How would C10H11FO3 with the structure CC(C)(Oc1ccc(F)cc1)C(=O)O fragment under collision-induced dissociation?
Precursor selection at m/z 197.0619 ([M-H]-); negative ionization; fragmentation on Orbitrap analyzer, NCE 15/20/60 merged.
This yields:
41.0029=4 [C2HO-]
49.0079=2 [C4H-]
63.0235=3 [C5H3-]
85.0290=71 [C4H5O2-]
91.0185=21 [C6H3O-]
111.0247=100 [C6H4FO-]
197.0615=12 [C10H10FO3-]
